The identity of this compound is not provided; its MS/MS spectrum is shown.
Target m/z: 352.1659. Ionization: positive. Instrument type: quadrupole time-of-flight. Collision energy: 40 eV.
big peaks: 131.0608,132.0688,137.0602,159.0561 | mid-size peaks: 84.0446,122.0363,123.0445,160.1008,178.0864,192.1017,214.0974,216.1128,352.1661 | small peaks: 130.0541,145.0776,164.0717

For [M+H]+ the neutral molecule weighs 352.1659 - 1.0073 = 351.1586.
We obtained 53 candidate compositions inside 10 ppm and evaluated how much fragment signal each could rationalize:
C20H21N3O3 +0.9 ppm, 100%
C13H21N9OS -1.0 ppm, 100%
C17H22FN3O4 -2.3 ppm, 100%
Parsimony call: C20H21N3O3 (+0.9 ppm, RDBE 12) beats C13H21N9OS, which covers the fragments equally but needs more heteroatom kinds.
Explained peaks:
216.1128 C12H14N3O+, loss of C8H8O2
178.0864 C10H12NO2+, loss of C10H10N2O
159.0561 C9H7N2O+, loss of C11H15NO2
137.0602 C8H9O2+, loss of C12H13N3O
132.0688 C8H8N2+, loss of C12H14NO3
131.0608 C8H7N2+, loss of C12H15NO3
123.0445 C7H7O2+, loss of C13H15N3O
Q: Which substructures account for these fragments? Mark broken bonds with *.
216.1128 *N(C(=O)Cc1c[nH]c2ncccc12)C1CC1
178.0864 *Oc1cc(CN(*)C2CC2)ccc1O
159.0561 *C(=O)Cc1c[nH]c2ncccc12
137.0602 *Cc1ccc(O)c(OC)c1
The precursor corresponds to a C20H21N3O3 species with structure O(C)c1cc(CN(C(=O)Cc2c[nH]c3ncccc23)C2CC2)ccc1O.
